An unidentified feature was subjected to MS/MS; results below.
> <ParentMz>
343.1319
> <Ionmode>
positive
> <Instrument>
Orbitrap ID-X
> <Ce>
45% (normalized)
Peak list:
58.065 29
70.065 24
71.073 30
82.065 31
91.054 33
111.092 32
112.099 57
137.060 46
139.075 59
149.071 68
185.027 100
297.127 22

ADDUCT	[M+H]+
FORMULA	C15H22N2O5S
RDBE	6
SMILES	C1CCN(S(=O)(=O)c2ccc(OC)c(C)c2)CCN1CC(=O)O
